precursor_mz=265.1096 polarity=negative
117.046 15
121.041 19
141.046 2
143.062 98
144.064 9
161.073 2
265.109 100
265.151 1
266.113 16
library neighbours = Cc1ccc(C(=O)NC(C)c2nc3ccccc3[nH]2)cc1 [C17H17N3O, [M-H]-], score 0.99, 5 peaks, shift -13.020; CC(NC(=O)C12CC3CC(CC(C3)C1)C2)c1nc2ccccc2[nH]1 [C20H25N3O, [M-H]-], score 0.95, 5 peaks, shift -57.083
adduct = [M-H]-
neutral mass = 266.1168
formula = C15H14N4O
groups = amide, benzene ring, pyridine, imidazole
smiles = C(C)(NC(=O)c1ccccn1)c1nc2ccccc2[nH]1
instrument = Bruker timsTOF Pro 2
collision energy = stepped 20/40/60 eV
ccs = 167.4
